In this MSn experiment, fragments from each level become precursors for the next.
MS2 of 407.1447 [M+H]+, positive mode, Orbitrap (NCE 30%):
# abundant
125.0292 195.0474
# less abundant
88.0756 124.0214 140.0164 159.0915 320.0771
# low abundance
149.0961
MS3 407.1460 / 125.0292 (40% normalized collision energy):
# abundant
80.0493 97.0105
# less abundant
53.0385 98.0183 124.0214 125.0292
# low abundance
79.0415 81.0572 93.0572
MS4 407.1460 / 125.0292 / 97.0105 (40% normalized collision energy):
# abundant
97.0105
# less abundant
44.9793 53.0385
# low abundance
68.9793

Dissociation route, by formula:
C20H27N2O3S2+, minus C14H20NO3S gives C6H7NS+, minus CH2N gives C5H5S+
formula: C20H26N2O3S2
smiles: O=S(=O)(NCC(c1cccs1)N1CCOCC1)c1ccc2c(c1)CCCC2
